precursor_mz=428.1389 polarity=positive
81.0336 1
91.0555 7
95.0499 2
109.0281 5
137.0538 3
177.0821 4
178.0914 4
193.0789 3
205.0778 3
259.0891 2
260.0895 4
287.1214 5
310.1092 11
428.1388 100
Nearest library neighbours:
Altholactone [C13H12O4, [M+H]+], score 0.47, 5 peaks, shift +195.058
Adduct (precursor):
[M+Na]+
Possible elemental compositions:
C23H20FN3O3 (+2.0 ppm), C14H30F2N3O2PS2 (+2.9 ppm), C20H21F6NO (-7.5 ppm), C28H20FNO (-7.9 ppm); 138 CHNOPSFCl formulas within 10 ppm
Elemental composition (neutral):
C23H20FN3O3
Identify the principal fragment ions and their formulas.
310.1092 C16H16FN2NaO2+; 205.0778 C11H10FN2O+; 178.0914 C10H11FN2+; 177.0821 C10H10FN2+; 109.0281 C6H5O2+
Loss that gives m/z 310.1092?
C7H4NO
Sum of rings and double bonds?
15
SMILES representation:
CN1CCCN(C(=O)c2ccc(COc3ccccc3C#N)o2)c2cc(F)ccc21
Instrument:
Bruker timsTOF Pro 2
Which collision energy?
20/40/60 eV combined
CCS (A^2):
288.1
